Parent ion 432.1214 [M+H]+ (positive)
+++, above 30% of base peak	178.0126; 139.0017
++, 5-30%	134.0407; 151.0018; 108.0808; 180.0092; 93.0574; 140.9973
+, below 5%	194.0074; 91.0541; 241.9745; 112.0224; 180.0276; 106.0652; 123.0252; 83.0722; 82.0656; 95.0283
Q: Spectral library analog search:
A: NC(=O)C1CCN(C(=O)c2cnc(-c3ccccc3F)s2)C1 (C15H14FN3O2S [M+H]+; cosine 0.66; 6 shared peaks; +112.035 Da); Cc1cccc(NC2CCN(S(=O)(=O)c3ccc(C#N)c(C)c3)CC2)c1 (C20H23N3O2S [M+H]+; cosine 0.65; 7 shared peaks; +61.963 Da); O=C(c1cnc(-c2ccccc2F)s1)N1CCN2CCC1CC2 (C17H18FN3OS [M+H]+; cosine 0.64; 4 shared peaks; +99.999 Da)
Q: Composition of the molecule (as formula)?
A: C21H22FN3O2S2
Q: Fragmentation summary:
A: 178.0126 C9H5FNS+, 108.0808 C7H10N+, 93.0574 C6H7N+
Q: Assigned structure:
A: Cc1ccccc1NC1CCN(S(=O)(=O)c2csc(-c3ccc(F)cc3)n2)CC1
Q: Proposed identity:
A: 1-{[2-(4-fluorophenyl)-1,3-thiazol-4-yl]sulfonyl}-N-(2-methylphenyl)piperidin-4-amine
Q: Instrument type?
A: Bruker timsTOF Pro 2
Q: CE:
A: 60 eV
Q: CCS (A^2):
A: 203.2
